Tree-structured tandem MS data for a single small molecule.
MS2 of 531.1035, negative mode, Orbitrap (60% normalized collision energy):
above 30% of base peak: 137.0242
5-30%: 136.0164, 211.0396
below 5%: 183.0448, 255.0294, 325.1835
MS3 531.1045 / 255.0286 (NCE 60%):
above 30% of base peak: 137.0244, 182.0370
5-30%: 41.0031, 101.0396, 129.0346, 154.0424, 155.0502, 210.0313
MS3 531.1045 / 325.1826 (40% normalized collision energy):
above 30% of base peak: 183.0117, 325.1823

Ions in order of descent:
C27H19N2O10-, minus C13H12N2O5 gives C14H7O5-
Adduct: [M-H]-
Formula: C27H20N2O10
Name: Dethiosecoemestrin
Smiles: COc1ccc(C(=O)OC2C=COC=C3C=C4C(=O)N(C)C(=O)C(=O)N4C32)cc1Oc1cc(C=O)ccc1O
